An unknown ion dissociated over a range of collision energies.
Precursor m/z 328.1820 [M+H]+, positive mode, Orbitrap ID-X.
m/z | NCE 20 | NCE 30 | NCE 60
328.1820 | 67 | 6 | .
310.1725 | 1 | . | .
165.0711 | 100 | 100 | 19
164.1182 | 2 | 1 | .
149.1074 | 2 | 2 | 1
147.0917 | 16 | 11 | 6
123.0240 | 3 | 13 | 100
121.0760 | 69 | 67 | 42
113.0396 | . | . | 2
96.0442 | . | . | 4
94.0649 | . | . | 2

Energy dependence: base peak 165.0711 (C10H10FO+) at low CE -> 123.0240 (C7H4FO+) at high CE.
Note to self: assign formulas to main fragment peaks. 165.0711 C10H10FO+; 147.0917 C9H11N2+; 123.0240 C7H4FO+; 121.0760 C7H9N2+
Give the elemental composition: C19H22FN3O
What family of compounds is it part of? Organic oxygen compounds > Organooxygen compounds > Carbonyl compounds
SMILES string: O=C(CCCN1CCN(c2ccccn2)CC1)c1ccc(F)cc1
Name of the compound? Azaperone
